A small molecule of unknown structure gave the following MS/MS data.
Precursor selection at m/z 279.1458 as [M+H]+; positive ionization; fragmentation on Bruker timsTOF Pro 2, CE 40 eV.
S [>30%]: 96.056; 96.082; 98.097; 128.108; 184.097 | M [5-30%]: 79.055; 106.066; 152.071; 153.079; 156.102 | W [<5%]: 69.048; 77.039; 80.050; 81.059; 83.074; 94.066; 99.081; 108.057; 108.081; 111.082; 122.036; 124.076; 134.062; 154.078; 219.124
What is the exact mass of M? 278.1379
What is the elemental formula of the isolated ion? C13H19N4O3+
Major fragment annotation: 156.102 C8H14NO2+; 153.079 C6H9N4O+; 152.071 C8H10NO2+; 128.108 C7H14NO+; 98.097 C6H12N+; 96.082 C6H10N+; 96.056 C4H6N3+; 79.055 C6H7+
m/z 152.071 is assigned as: C8H10NO2+
Loss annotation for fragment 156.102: C5H5N3O
Which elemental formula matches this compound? C13H18N4O3
What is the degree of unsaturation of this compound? 7
Functional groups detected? amide; lactam; methoxy; pyrimidine
Putative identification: 2-(3-methoxy-2-oxoazepan-1-yl)-N-(pyrimidin-5-yl)acetamide
Suggested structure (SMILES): COC1CCCCN(CC(=O)Nc2cncnc2)C1=O
